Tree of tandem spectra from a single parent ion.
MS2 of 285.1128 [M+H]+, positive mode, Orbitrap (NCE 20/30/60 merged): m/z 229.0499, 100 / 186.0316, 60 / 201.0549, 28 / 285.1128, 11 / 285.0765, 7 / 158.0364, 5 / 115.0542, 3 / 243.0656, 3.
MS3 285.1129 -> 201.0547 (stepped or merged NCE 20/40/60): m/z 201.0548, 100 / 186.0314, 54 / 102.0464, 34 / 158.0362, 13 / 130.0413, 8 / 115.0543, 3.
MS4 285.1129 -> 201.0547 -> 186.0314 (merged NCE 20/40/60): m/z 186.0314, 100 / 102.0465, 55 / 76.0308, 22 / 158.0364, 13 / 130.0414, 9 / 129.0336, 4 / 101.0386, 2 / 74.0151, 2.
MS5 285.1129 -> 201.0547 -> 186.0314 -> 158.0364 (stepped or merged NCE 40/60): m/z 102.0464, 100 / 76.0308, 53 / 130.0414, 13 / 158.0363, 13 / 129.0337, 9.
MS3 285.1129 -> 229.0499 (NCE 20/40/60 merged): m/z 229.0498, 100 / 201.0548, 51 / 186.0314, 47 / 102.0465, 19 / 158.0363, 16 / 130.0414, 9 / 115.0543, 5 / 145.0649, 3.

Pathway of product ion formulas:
C17H17O4+ -(C5H8O)-> C12H9O3+ -(CH3)-> C11H6O3+ -(CO)-> C10H6O2+
C17H17O4+ -(C4H8)-> C13H9O4+
Proposed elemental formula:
C17H16O4
What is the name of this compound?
Swietenocoumarin B
Which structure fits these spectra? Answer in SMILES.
COc1c2ccoc2c(CC=C(C)C)c2oc(=O)ccc12
